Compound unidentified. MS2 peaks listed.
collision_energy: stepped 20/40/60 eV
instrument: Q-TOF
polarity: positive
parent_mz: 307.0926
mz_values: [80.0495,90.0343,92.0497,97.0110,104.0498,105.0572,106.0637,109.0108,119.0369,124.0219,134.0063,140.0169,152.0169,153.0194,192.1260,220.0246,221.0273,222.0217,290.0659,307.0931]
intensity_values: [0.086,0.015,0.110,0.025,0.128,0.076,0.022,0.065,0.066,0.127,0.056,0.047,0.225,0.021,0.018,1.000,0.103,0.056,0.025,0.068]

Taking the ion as [M+H]+, the neutral mass is 307.0926 - 1.0073 = 306.0853 Da.
67 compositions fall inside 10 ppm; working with C12H16F2N2O3S (+1.2 ppm; RDBE 5).
With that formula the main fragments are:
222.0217 C10H8NO3S+, loss of C2H9F2N
220.0246 C8H8F2NO2S+, loss of C4H9NO
152.0169 C7H6NOS+, loss of C5H11F2NO2
140.0169 C6H6NOS+, loss of C6H11F2NO2
124.0219 C6H6NS+, loss of C6H11F2NO3
105.0572 C7H7N+, loss of C5H10F2NO3S
104.0498 C7H6N+, loss of C5H11F2NO3S
92.0497 C6H6N+, loss of C6H11F2NO3S
80.0495 C5H6N+, loss of C7H11F2NO3S
Fragment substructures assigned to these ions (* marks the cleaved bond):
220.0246 *CNc1ccccc1S(=O)(=O)C(F)F
105.0572 *CNc1ccccc1*
104.0498 *CNc1ccccc1*
92.0497 *Nc1ccccc1*
The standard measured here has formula C12H16F2N2O3S and structure C(C)(C)(CNc1ccccc1S(=O)(=O)C(F)F)C(N)=O.
